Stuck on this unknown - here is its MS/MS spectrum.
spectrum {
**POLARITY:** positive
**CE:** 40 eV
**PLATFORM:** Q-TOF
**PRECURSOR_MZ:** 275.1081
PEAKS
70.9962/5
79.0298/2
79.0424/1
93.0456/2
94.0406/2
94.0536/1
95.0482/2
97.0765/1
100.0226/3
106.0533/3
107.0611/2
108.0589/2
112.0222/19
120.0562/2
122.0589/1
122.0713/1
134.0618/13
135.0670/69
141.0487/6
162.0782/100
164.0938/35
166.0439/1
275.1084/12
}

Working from [M+H]+: M = 275.1081 - 1.0073 = 274.1008 Da.
At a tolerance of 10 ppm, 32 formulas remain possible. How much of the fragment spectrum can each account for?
C9H15FN6OS -1.4 ppm, 100%
C12H14N6S +2.8 ppm, 100%
C11H19ClN4S -3.9 ppm, 100%
Fragment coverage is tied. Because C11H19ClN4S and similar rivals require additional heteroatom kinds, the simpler C12H14N6S is chosen (+2.8 ppm; RDBE 9).
How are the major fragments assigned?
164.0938 C7H10N5+, loss of C5H5NS
162.0782 C7H8N5+, loss of C5H7NS
141.0487 C6H9N2S+, loss of C6H6N4
135.0670 C6H7N4+, loss of C6H8N2S
112.0222 C5H6NS+, loss of C7H9N5
Substructure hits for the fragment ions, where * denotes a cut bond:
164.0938 *N(C)c1ccc2nc(C)nn2n1
162.0782 *N(C)c1ccc2nc(C)nn2n1
141.0487 *N(C)Cc1csc(C)n1
135.0670 *c1ccc2nc(C)nn2n1
Candidate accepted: Cc1nc2ccc(N(C)Cc3csc(C)n3)nn2n1, C12H14N6S.
